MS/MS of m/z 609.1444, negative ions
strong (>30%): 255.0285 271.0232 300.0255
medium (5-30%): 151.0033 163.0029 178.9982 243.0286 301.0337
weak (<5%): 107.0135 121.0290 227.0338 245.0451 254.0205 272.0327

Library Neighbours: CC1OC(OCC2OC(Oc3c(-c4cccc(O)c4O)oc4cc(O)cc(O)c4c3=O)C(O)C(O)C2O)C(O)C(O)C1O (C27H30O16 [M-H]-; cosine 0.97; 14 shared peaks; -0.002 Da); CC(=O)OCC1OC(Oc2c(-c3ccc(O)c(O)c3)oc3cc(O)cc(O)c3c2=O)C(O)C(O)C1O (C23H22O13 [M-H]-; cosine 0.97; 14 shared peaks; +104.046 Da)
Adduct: [M-H]-
Neutral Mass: 610.1534
Formula: C27H30O16
Precursor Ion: C27H29O16-
Diagnostic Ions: 151.0033 = flavonoid A-ring RDA ion (1,3A-)
Class: Flavonoid glycosides
Np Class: Shikimates and Phenylpropanoids / Flavonoids
Smiles: Oc1ccc(-c2oc3cc(O)cc(O)c3c(=O)c2OC2OC(COC3OC(C)C(O)C(O)C3O)C(O)C(O)C2O)cc1O
Reported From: Hypericum perforatum, Styphnolobium japonicum, Vitis vinifera, Ginkgo biloba, among others
Instrument: Orbitrap ID-X
Collision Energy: NCE 60%
